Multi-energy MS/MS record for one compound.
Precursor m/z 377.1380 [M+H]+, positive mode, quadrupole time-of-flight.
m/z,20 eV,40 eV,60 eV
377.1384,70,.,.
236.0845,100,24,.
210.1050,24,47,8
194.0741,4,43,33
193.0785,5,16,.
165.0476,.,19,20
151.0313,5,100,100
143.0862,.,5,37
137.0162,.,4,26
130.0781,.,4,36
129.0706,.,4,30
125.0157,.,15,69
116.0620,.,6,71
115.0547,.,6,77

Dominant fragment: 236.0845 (C13H15ClNO+) at low energy, 151.0313 (C9H8Cl+) at high energy.
Q: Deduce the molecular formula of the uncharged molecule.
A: C18H21ClN4O3
Q: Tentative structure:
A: CC1(c2ccc(Cl)cc2)CCN(C(=O)NCc2cc(C(N)=O)no2)CC1
